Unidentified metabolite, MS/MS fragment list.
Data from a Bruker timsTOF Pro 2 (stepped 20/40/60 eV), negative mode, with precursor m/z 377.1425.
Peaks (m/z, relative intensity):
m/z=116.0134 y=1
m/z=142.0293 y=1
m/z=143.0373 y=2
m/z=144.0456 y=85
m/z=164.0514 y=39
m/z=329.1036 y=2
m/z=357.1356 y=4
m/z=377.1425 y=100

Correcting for [M-H]-, the parent compound comes out at 377.1425 + 1.0073 = 378.1498 Da.
formula_candidates=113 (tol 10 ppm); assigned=C21H19FN4O2; error=+1.5 ppm; rdbe=14
Observed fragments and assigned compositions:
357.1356 C21H17N4O2-, loss of hydrogen fluoride (FH)
164.0514 C9H7FNO-, loss of C12H11N3O
144.0456 C9H6NO-, loss of C12H12FN3O
Explained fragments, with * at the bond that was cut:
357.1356 *c1cc2c(cc1C(=O)Nc1cc(-c3ccccc3C)nn1C)CCC(=O)N2
164.0514 *c1cc2c(cc1F)NC(=O)CC2
144.0456 *c1cc2c(cc1*)NC(=O)CC2
In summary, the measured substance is N1C(=O)CCc2cc(C(=O)Nc3cc(-c4ccccc4C)nn3C)c(F)cc21, of composition C21H19FN4O2.
